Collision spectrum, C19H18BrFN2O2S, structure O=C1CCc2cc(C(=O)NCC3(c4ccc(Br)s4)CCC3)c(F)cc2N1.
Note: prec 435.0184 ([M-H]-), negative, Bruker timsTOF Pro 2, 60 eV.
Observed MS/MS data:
78.919 28 Br-
114.033 3 C8H4N-
134.042 4 C8H5FN-
135.048 12
136.055 11 C8H7FN-
142.030 3 C9H4NO-
162.035 10
162.041 7
163.043 100 C9H6FNO-
164.051 80 C9H7FNO-
177.060 9 C10H8FNO-
263.030 4
328.073 4
343.960 3
